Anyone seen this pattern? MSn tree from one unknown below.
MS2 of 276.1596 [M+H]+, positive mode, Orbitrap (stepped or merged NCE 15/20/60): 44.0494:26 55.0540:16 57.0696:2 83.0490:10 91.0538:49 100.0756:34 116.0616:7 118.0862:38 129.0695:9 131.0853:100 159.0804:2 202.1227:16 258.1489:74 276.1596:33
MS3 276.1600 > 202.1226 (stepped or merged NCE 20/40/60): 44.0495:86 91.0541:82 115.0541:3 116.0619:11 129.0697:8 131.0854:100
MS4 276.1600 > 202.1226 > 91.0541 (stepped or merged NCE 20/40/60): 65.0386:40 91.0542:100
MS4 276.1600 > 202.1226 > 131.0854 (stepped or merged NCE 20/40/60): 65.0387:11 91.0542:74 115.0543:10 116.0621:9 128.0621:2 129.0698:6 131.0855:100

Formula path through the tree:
C16H22NO3+ -(C3H6O2)-> C13H16NO+ -(C6H9NO)-> C7H7+
C16H22NO3+ -(C3H6O2)-> C13H16NO+ -(C3H5NO)-> C10H11+
{"formula": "C16H21NO3", "smiles": "CC(NC(=O)C1CCc2ccccc2C1)C(C)C(=O)O"}
